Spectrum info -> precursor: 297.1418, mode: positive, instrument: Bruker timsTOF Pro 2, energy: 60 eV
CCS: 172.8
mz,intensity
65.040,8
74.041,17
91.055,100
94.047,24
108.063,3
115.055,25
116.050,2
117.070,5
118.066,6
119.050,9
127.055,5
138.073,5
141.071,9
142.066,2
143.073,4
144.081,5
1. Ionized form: [M+H]+
2. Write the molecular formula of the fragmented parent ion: C15H19F2N2O2+
3. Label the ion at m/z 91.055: C7H7+
4. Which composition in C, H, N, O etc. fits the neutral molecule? C15H18F2N2O2
5. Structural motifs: alcohol; tertiary amine; benzene ring
6. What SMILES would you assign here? Cc1ccc(-c2cc(CN(CCO)CC(F)F)on2)cc1
7. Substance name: 2-[(2,2-difluoroethyl)({[3-(4-methylphenyl)-1,2-oxazol-5-yl]methyl})amino]ethan-1-ol
